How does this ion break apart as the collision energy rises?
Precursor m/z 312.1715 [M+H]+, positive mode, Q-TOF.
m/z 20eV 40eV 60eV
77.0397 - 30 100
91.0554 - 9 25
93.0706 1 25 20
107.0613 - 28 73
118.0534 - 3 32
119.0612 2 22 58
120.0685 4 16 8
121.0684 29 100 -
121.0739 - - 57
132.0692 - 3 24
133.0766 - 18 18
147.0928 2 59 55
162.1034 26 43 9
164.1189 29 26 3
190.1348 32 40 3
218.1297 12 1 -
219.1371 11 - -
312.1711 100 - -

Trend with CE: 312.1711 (C18H22N3O2+) dominant early, 77.0397 (C6H5+) dominant late.
What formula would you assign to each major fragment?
218.1297 C12H16N3O+, 190.1348 C11H16N3+, 164.1189 C9H14N3+, 162.1034 C9H12N3+, 147.0928 C9H11N2+, 133.0766 C8H9N2+, 132.0692 C8H8N2+, 120.0685 C7H8N2+
From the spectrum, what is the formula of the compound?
C18H21N3O2
Structural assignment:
CC(Oc1ccccc1)C(=O)N1CCC(c2ccncn2)CC1
